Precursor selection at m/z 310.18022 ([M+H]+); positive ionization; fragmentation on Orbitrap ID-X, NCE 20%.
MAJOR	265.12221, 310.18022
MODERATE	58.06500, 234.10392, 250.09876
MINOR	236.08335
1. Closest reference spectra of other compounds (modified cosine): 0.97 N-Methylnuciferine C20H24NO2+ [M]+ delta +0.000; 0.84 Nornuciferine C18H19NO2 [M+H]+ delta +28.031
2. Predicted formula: C20H23NO2
3. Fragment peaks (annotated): 265.12221 C18H17O2+; 250.09876 C17H14O2+; 234.10392 C17H14O+; 58.06500 C3H8N+
4. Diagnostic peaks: 58.06500 = dimethyliminium
5. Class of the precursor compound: 6,6a-secoaporphines
6. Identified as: Atherosperminine
7. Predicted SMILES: O(C)c1cc(CCN(C)C)c2ccc3ccccc3c2c1OC
